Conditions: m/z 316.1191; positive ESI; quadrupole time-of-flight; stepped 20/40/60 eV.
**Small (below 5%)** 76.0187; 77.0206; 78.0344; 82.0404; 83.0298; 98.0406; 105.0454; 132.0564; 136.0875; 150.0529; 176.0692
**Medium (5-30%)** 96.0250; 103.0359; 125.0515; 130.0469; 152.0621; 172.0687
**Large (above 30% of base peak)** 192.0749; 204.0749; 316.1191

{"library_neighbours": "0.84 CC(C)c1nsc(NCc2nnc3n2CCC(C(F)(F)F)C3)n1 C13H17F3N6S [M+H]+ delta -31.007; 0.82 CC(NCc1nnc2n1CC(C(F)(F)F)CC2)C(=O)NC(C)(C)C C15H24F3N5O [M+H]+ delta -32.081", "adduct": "[M+H]+", "formula": "C13H13F4N5", "precursor_ion": "C13H14F4N5+", "fragments": "204.0749 C8H9F3N3+, 192.0749 C7H9F3N3+, 125.0515 C6H6FN2+", "groups": "pyridine, trifluoromethyl, aryl fluoride", "smiles": "Fc1cccc(NCc2nnc3n2CC(C(F)(F)F)CC3)n1"}
